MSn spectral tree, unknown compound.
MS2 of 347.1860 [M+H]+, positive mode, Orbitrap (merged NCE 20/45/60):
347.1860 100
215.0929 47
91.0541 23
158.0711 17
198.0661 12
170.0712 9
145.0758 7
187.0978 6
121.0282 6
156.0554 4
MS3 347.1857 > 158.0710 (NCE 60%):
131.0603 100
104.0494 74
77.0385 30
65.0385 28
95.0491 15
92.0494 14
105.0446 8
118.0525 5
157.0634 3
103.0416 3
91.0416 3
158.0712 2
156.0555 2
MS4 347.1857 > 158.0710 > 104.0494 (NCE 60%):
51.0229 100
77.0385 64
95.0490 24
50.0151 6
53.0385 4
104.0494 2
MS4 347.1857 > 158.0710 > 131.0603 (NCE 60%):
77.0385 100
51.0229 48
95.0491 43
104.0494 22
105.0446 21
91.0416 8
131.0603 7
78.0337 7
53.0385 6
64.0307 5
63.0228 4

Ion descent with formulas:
C21H23N4O+ -(C12H15NO)-> C9H8N3+ -(C2H2N2)-> C7H6N+
C21H23N4O+ -(C12H15NO)-> C9H8N3+ -(CHN)-> C8H7N2+
1. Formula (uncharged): C21H22N4O
2. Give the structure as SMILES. CC(CCc1ccccc1)N1CC(O)=C(c2nc3ccccc3[nH]2)C1=N
